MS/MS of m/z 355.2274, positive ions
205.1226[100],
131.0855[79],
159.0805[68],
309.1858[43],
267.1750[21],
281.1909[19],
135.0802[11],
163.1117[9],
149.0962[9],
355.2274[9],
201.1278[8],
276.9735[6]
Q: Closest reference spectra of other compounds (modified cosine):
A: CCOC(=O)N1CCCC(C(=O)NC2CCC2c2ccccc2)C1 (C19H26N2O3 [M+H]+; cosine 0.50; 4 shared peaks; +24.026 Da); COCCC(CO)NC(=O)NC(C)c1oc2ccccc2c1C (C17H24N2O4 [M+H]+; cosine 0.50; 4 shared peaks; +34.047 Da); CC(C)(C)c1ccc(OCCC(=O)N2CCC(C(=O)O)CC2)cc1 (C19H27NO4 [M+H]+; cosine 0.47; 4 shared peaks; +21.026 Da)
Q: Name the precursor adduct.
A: [M+H]+
Q: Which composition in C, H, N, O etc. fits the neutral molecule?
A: C23H30O3
Q: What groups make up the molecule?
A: ester, methoxy, benzene ring
Q: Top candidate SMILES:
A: CCOC(=O)C=C(C)C=CC=C(C)C=Cc1c(C)cc(OC)c(C)c1C
Q: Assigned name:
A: etretinate
Q: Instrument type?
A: Orbitrap ID-X
Q: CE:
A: 20% (normalized)
